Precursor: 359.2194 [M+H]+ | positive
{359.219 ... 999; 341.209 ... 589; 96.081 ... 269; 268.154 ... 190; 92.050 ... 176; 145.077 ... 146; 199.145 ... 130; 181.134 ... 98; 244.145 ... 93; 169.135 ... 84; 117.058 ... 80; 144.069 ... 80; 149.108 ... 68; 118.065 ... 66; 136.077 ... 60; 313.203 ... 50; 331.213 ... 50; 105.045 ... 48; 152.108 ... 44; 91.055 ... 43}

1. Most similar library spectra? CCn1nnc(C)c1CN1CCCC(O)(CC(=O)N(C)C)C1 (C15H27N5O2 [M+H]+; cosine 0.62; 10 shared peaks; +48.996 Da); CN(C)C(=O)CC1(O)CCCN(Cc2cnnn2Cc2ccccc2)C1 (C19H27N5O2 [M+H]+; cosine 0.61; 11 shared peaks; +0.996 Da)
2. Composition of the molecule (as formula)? C18H26N6O2
3. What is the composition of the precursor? C18H27N6O2+
4. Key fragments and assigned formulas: 341.209 C18H25N6O+; 199.145 C10H19N2O2+; 181.134 C10H17N2O+; 96.081 C6H10N+; 92.050 C6H6N+
5. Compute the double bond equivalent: 9
6. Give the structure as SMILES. CN(C)C(=O)CC1(O)CCCN(Cc2cn(Cc3cccnc3)nn2)C1
7. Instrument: Bruker timsTOF Pro 2
8. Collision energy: stepped 20/40/60 eV
9. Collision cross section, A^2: 188.2
